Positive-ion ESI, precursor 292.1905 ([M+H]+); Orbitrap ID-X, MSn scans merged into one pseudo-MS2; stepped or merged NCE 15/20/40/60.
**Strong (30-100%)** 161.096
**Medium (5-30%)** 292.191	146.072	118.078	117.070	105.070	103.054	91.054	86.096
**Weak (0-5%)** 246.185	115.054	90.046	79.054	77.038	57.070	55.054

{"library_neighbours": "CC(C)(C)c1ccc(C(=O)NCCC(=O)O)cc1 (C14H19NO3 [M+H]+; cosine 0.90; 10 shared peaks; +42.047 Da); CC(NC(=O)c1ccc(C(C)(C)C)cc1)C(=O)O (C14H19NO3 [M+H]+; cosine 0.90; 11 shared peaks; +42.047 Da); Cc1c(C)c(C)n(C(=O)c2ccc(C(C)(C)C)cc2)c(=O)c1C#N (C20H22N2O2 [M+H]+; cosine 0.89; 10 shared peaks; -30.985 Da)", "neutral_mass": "291.1834", "candidate_formulas": "C17H25NO3 (-0.8 ppm), C12H26ClN5O (+2.2 ppm), C11H26N5O2P (+2.8 ppm); 7 CHNOPSFCl formulas within 5 ppm", "formula": "C17H25NO3", "fragments": "161.096 C11H13O+; 146.072 C10H10O+; 118.078 C9H10+; 117.070 C9H9+; 86.096 C5H12N+; 79.054 C6H7+; 77.038 C6H5+; 57.070 C4H9+", "groups": "carboxylic acid; amide; benzene ring", "smiles": "N(C(=O)c1ccc(C(C)(C)C)cc1)C(CC(C)C)C(=O)O"}
